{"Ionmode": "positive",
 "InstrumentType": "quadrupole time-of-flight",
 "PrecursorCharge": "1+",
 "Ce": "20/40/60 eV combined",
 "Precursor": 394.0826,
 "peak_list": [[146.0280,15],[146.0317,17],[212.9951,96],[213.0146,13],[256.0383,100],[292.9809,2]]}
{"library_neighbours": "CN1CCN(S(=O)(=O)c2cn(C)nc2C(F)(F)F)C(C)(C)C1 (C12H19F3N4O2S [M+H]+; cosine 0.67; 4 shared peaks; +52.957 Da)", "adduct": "[M+H]+", "candidate_formulas": "C15H12F5N3O4 (+1.3 ppm), C12H14ClF2N7O4 (-2.7 ppm), C13H17F2N5O3S2 (+3.1 ppm), C15H15F4N3O3S (-4.3 ppm), C14H18F2N3O4PS (+7.5 ppm); 178 CHNOPSFCl formulas within 10 ppm", "formula": "C15H15F4N3O3S", "smiles": "Cn1cc(S(=O)(=O)N2CCOCC2c2ccc(F)cc2)c(C(F)(F)F)n1"}
